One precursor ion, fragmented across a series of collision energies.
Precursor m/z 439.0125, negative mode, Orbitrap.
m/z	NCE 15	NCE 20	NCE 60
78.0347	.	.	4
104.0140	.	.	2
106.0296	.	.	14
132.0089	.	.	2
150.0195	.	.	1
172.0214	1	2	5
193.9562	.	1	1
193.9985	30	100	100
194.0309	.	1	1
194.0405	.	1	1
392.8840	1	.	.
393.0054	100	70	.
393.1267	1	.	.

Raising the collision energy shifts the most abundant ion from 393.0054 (C15H7ClF5N2O3-) to 193.9985 (C7H4ClF3N-).
{"adduct": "[M+HCOO]-", "formula": "C15H8ClF5N2O3", "smiles": "O1c2ccc(NC(=O)Nc3ccc(Cl)c(C(F)(F)F)c3)cc2OC1(F)F"}
